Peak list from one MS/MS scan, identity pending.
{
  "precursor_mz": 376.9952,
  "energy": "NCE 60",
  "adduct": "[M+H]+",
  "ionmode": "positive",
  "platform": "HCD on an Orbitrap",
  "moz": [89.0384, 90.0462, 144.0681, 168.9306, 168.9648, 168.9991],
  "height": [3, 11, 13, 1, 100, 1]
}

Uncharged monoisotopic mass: 375.9881. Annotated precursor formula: C16H14BrN2O2S+. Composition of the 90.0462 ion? C7H6+. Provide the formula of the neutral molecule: C16H13BrN2O2S. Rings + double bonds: 11. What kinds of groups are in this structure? aniline nitrogen, sulfonamide, benzene ring, pyridine, aryl bromide. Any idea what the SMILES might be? O=S(=O)(Cc1ccc(Br)cc1)Nc1cccc2cccnc12.
